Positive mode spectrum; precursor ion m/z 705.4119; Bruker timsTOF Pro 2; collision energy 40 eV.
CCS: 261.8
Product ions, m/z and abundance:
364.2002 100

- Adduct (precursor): [2M+Na]+
- Write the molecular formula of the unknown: C20H27N3O2
- Assigned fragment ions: 364.2002 C20H27N3NaO2+
